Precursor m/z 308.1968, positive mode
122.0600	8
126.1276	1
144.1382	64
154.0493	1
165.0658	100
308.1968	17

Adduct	[M+H]+
Neutral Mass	307.1896
Formula	C16H25N3O3
Smiles	COc1ccc(CNC(=O)N2CCC(O)CC(C)(C)C2)nc1
Instrument	Orbitrap ID-X
Collision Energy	NCE 20%
